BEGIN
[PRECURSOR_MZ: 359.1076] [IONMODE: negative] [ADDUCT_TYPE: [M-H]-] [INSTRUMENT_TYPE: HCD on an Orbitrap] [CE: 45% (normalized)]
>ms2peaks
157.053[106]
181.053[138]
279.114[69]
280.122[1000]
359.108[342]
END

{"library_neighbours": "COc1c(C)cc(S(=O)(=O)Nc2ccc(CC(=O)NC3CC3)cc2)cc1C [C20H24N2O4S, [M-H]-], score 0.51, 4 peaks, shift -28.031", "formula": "C18H20N2O4S", "groups": "lactam; methoxy; aniline nitrogen; sulfonamide; benzene ring", "smiles": "c1cc(OC)ccc1S(=O)(=O)Nc1cccc(N2CCCCC2=O)c1"}
